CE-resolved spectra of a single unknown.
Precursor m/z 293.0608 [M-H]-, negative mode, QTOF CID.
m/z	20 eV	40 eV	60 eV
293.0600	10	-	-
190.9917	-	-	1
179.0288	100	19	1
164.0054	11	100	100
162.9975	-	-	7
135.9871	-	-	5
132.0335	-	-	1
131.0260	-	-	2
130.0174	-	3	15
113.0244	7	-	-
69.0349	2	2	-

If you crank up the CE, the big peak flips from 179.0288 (C8H7N2OS-) to 164.0054 (C7H4N2OS-).
1. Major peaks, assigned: 179.0288 C8H7N2OS-; 164.0054 C7H4N2OS-
2. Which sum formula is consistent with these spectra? C13H14N2O4S
3. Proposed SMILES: COc1ccc2nc(NC(=O)CCCC(=O)O)sc2c1
